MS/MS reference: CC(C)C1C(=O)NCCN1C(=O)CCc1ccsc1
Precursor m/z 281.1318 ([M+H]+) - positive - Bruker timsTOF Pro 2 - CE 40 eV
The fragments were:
strong [>30%]	97.0114 [C5H5S+]	182.0640 [C9H12NOS+]
medium [5-30%]	98.0966 [C6H12N+]	111.0269 [C6H7S+]	138.0383 [C7H8NS+]
weak [<5%]	72.0810 [C4H10N+]	184.0602
CCS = 164.0
